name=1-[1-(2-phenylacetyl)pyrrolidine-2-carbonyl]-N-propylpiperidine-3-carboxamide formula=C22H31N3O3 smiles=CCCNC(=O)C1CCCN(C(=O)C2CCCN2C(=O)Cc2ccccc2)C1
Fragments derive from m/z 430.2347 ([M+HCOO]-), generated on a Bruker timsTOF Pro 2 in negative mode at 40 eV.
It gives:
125.0378 -- 3 / 140.1075 -- 5 / 169.1345 -- 100 / 214.0859 -- 42 / 266.1874 -- 69
CCS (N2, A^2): 202.1
